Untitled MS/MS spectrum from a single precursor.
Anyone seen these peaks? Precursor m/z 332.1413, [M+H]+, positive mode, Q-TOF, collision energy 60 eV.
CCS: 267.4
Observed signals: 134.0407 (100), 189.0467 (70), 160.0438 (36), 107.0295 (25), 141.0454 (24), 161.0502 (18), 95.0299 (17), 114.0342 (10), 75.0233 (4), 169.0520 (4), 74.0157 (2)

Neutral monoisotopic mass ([M+H]+): 332.1413 - 1.0073 = 331.1340 Da
Within 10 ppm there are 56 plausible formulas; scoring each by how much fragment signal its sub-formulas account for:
C17H18FN3O3 +2.4 ppm, 100%
C10H26N3O5PS +2.9 ppm, 75%
C15H15F2N7 -5.1 ppm, 78%
The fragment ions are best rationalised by C17H18FN3O3 (delta +2.4 ppm, RDBE 10).
Assigned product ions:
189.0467 C10H6FN2O+, loss of C7H13NO2
161.0502 C9H6FN2+, loss of C8H13NO3
160.0438 C9H5FN2+, loss of C8H14NO3
114.0342 C8H4N+, loss of C9H15FN2O3
95.0299 C6H4F+, loss of C11H15N3O3
75.0233 C6H3+, loss of C11H16FN3O3
Substructures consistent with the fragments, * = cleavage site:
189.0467 *C(=O)c1ccn(-c2ccc(F)cc2)n1
161.0502 *c1ccn(-c2ccc(F)cc2)n1
160.0438 *c1ccn(-c2ccc(F)cc2)n1
95.0299 *c1ccc(F)cc1
Answer: C17H18FN3O3, CC1CC(C(=O)O)CCN1C(=O)c1ccn(-c2ccc(F)cc2)n1
